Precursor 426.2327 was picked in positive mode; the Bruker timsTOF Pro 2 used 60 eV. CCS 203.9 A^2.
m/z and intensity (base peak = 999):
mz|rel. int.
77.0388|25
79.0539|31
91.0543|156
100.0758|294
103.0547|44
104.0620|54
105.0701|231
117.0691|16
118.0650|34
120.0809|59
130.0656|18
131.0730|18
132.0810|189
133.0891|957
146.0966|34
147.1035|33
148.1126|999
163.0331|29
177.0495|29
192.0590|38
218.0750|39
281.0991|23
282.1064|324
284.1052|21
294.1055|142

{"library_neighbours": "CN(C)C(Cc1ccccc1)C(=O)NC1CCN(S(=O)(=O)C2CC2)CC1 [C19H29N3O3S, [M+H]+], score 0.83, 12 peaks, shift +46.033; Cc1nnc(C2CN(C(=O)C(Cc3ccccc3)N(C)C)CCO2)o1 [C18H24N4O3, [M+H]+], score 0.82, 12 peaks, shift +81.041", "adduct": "[M+H]+", "neutral_mass": "425.2249", "candidate_formulas": "C19H34ClF2N3O3 (-0.6 ppm), C23H31N5OS (+1.2 ppm), C11H31F3N9O3P (+3.4 ppm); 74 CHNOPSFCl formulas within 10 ppm", "formula": "C23H31N5OS", "fragments": "294.1055 C17H16N3S+, 282.1064 C16H16N3S+, 148.1126 C10H14N+, 133.0891 C9H11N+, 132.0810 C9H10N+, 105.0701 C8H9+, 100.0758 C5H10NO+, 91.0543 C7H7+", "diagnostic_ions": "100.0758 = methylene-morpholinium; 91.0543 = benzyl/tropylium", "rdbe": "11", "groups": "tertiary amine; benzene ring; morpholine; thiophene; pyrimidine", "smiles": "Cc1sc2nc(CN3CCOCC3)nc(NC(CN(C)C)c3ccccc3)c2c1C"}
